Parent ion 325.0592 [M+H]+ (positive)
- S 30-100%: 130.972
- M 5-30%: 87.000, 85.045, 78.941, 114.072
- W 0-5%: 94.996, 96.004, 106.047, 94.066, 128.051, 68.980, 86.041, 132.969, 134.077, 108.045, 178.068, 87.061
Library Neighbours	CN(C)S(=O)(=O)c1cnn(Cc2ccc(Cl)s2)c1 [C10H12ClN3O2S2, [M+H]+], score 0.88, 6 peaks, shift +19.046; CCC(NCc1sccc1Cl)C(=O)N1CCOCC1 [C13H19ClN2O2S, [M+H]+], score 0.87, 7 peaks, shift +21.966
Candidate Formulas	C11H14ClFN2O6 (-1.6 ppm), C12H15ClF2N2O2S (+2.6 ppm), C7H11Cl2FN10 (-3.1 ppm); 100 CHNOPSFCl formulas within 10 ppm
Formula	C12H15ClF2N2O2S
Groups	alcohol, urea, piperidine, thiophene, aryl chloride
Smiles	O=C(NCc1ccc(Cl)s1)N1CCC(F)(F)C(CO)C1
Instrument	Bruker timsTOF Pro 2
Collision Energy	60 eV
Ccs	168.3
